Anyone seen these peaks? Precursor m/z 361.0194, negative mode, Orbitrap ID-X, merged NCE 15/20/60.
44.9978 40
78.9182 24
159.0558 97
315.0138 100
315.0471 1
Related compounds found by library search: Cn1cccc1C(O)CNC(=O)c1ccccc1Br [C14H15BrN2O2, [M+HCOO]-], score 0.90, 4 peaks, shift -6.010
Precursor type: [M+HCOO]-
Exact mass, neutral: 316.0211
What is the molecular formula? C15H13BrN2O
Top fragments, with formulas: 315.0138 C15H12BrN2O-; 159.0558 C9H7N2O-; 78.9182 Br-
Are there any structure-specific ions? 78.9182 = bromide
Molecular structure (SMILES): CC1(c2ccc(Br)cc2)NC(=O)c2ccccc2N1
